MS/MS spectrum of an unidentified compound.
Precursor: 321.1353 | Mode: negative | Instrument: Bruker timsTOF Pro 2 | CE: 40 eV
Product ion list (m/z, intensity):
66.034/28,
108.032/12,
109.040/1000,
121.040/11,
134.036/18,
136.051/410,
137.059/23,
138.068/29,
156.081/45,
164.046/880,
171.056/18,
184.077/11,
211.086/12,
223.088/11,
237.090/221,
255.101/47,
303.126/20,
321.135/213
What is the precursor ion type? [M-H]-. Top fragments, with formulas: 255.101 C14H13N3O2-, 164.046 C7H6N3O2-, 156.081 C11H10N-, 136.051 C6H6N3O-, 109.040 C5H5N2O-. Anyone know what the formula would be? C18H18N4O2. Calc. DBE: 12. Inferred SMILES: Cc1cc(=O)[nH]c(CNC(=O)c2ccc(Cn3cccc3)cc2)n1.
